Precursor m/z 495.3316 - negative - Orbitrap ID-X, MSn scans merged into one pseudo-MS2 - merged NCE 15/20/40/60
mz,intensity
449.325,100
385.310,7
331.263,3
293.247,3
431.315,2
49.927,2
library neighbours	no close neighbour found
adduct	[M+HCOO]-
neutral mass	450.3345
formula	C27H46O5
fragments	449.325 C27H45O5-; 385.310 C26H41O2-; 331.263 C22H35O2-
smiles	C1(O)CCC2(C)C(C1)C(CC)C(O)C1C2CC(O)C2(C)C(C(C)CC(C)C(=O)O)CCC12
